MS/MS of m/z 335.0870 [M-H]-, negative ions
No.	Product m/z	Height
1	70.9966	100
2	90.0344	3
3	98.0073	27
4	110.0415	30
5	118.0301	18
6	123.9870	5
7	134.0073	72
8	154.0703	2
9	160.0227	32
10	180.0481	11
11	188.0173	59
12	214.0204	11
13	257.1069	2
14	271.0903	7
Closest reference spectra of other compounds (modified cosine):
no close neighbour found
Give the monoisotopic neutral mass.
336.0944
Deduce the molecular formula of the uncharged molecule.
C16H17FN2O3S
Deduce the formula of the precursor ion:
C16H16FN2O3S-
Annotated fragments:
118.0301 C7H4NO-, 110.0415 C6H5FN-, 98.0073 C4H4NS-
Functional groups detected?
carboxylic acid; amide; benzene ring; thiazole; aryl fluoride
In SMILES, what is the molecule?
CC(C)(C)c1nc(CC(=O)Nc2cc(C(=O)O)ccc2F)cs1
Name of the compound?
3-[2-(2-tert-butyl-1,3-thiazol-4-yl)acetamido]-4-fluorobenzoic acid
MS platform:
Bruker timsTOF Pro 2
Which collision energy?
40 eV
Collision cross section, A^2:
175.9
